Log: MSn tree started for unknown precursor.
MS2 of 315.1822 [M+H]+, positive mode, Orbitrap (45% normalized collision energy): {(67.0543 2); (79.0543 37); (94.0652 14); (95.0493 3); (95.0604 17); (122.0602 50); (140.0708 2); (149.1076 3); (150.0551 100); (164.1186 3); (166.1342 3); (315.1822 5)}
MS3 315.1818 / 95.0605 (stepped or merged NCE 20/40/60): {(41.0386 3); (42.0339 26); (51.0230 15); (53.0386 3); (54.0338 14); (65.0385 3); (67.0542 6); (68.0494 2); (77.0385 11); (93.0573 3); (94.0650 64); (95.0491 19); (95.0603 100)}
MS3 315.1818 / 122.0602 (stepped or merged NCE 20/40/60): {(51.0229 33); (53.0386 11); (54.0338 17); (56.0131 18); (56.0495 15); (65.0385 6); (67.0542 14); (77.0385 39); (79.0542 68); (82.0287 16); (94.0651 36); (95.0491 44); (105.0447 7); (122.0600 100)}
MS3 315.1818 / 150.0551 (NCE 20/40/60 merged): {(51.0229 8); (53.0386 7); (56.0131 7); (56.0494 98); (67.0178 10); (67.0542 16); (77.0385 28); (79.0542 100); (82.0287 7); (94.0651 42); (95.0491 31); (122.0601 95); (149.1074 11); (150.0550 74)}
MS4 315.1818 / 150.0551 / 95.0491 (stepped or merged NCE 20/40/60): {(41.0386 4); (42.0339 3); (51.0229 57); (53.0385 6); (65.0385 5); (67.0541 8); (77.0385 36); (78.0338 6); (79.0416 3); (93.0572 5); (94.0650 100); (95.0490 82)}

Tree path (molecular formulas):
C17H23N4O2+, minus C12H16N2O2 gives C5H7N2+
C17H23N4O2+, minus C10H15N3O gives C7H8NO+
C17H23N4O2+, minus C9H15N3 gives C8H8NO2+, minus C2HNO gives C6H7O+
- Top-ranked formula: C17H22N4O2
- Molecular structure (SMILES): c1(=O)cc(C(=O)N2CCC(Cc3cnn(C)c3)C2)cc(CC)[nH]1
